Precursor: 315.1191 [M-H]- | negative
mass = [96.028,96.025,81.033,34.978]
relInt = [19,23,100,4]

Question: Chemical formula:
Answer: C12H15F3N6O
Question: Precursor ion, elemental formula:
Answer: C12H14F3N6O-
Question: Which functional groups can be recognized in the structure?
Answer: urea; pyrazole; trifluoromethyl
Question: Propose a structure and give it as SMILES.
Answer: Cc1nn(C)c(C)c1NC(=O)Nc1ccn(CC(F)(F)F)n1
Question: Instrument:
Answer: Bruker timsTOF Pro 2
Question: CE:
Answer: 60 eV
Question: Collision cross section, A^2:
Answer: 177.0
